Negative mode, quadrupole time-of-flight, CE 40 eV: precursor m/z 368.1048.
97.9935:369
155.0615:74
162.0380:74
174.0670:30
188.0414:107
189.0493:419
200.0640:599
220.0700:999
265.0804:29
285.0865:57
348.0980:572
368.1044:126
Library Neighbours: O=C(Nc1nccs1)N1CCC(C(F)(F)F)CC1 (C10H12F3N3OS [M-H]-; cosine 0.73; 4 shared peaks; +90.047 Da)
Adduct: [M-H]-
Formula: C17H18F3N3OS
Fragments: 348.0980 C17H16F2N3OS-; 189.0493 C10H9N2S-; 188.0414 C10H8N2S-; 97.9935 C3H2N2S-
Smiles: O=C(Nc1ncc(Cc2ccccc2)s1)N1CCCC(C(F)(F)F)C1
